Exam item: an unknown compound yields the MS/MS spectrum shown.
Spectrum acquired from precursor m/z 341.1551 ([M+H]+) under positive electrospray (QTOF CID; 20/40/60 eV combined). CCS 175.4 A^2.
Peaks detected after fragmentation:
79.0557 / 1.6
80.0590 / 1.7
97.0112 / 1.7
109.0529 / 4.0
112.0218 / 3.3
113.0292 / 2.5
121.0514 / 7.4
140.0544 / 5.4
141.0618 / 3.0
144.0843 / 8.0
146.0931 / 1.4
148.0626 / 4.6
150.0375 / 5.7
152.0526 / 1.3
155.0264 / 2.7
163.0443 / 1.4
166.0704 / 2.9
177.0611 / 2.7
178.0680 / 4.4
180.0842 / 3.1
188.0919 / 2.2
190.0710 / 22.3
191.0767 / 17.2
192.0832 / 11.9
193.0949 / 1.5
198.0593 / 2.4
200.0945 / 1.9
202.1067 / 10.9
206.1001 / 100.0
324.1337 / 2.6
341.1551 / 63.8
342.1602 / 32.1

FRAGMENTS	206.1001 C12H16NS+, 192.0832 C11H14NS+, 191.0767 C11H13NS+, 178.0680 C10H12NS+, 150.0375 C8H8NS+, 148.0626 C6H6N5+, 140.0544 C7H10NS+, 121.0514 C5H5N4+
FORMULA	C17H20N6S
RDBE	11
SMILES	c1cn2cnnc2c(N2CCCC(c3nc4c(s3)CCCC4)C2)n1
